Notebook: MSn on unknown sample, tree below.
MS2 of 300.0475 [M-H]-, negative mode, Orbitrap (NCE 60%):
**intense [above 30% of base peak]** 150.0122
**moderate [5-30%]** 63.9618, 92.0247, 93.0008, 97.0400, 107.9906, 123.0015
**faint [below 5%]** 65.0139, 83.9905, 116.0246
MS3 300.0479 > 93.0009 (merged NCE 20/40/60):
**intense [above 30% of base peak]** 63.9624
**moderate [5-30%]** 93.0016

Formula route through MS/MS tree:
C11H14N3O3S2- -(C9H9N3OS)-> C2H5O2S-
Assigned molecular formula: C11H15N3O3S2. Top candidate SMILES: CCc1nnc(-c2cc(NS(=O)(=O)CC)c(C)s2)o1. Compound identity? N-[5-(5-ETHYL-1,3,4-OXADIAZOL-2-YL)-2-METHYLTHIOPHEN-3-YL]ETHANE-1-SULFONAMIDE.
